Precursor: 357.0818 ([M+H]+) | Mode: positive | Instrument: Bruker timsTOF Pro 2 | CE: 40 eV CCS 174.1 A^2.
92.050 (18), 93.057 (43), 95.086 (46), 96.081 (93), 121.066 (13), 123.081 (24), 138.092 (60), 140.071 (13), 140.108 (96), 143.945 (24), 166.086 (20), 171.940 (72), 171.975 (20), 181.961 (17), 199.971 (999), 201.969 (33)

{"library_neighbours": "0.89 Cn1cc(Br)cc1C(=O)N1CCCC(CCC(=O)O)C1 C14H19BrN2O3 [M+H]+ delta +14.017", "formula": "C15H21BrN2O3", "precursor_ion": "C15H22BrN2O3+", "fragments": "199.971 C7H7BrNO+, 171.940 C5H3BrNO+, 140.108 C8H14NO+, 138.092 C8H12NO+, 96.081 C6H10N+", "rdbe": "6", "smiles": "CCn1cc(Br)cc1C(=O)N1CCCC(CCC(=O)O)C1"}
